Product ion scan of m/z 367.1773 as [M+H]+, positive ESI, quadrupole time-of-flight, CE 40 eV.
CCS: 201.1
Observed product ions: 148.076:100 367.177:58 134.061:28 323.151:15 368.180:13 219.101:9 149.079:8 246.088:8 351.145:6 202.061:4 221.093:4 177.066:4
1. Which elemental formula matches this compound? C20H22N4O3
2. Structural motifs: amide; aniline nitrogen; benzene ring; morpholine
3. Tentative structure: CN(C)c1ccc(C(=O)Nc2ccc3oc(N4CCOCC4)nc3c2)cc1
